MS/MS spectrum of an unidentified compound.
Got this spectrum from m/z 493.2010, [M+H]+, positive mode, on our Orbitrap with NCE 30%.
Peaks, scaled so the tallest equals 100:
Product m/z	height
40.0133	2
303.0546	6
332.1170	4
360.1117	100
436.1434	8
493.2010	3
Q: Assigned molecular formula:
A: C25H28N6O3S
Q: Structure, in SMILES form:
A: O=C(NC1CC1)C1CCCN(c2nc3ncn(CC(=O)N4CCc5ccccc5C4)c(=O)c3s2)C1
